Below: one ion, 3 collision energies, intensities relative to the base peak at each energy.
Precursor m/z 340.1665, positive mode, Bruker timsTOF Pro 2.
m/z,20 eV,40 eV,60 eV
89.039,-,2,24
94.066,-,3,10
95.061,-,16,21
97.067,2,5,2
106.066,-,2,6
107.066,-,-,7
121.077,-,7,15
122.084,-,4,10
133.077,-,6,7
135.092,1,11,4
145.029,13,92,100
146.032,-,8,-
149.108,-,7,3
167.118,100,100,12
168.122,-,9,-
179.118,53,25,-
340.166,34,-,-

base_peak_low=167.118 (C9H15N2O+); base_peak_high=145.029 (C9H5O2+)
adduct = [M+H]+
formula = C19H21N3O3
smiles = c1ccc2c(C(=O)NCC3CCCOC3c3ccnn3C)coc2c1
